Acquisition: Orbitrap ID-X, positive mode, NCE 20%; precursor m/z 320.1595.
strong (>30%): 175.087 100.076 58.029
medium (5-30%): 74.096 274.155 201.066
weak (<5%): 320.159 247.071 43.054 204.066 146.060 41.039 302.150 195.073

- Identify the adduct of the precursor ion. [M+H]+
- Anyone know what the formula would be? C16H21N3O4
- Proposed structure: CC(C)N(C)C(=O)NC(Cc1c[nH]c2ccc(O)cc12)C(=O)O
